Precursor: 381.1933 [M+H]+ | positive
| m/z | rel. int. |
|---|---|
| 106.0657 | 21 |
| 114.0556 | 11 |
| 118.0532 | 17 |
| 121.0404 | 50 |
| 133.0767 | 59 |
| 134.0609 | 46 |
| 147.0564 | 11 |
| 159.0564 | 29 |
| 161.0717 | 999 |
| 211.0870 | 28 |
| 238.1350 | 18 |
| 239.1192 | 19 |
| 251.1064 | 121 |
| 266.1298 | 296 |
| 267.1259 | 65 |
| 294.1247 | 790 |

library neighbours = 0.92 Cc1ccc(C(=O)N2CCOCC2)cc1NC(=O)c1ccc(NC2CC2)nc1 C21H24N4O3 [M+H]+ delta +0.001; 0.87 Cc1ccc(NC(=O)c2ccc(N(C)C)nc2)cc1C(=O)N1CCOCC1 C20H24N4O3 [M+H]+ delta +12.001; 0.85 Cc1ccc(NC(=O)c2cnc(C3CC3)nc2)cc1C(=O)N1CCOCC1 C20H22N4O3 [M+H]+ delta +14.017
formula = C21H24N4O3
smiles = Cc1ccc(NC(=O)c2ccc(NC3CC3)nc2)cc1C(=O)N1CCOCC1
name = 6-(cyclopropylamino)-N-[4-methyl-3-(morpholine-4-carbonyl)phenyl]pyridine-3-carboxamide
instrument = Bruker timsTOF Pro 2
collision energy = 40 eV
